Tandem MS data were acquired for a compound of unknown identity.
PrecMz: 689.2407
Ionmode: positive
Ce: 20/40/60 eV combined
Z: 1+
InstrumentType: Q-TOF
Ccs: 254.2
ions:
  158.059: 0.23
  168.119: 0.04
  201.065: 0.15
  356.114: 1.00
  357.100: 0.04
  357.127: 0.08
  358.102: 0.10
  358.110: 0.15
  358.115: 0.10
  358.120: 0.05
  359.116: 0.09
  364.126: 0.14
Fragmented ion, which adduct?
[2M+Na]+
Which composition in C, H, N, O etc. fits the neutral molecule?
C17H20ClN3O2
Can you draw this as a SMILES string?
N(Cc1c(C)cc(C)[nH]c1=O)C(=O)N(C)Cc1ccccc1Cl
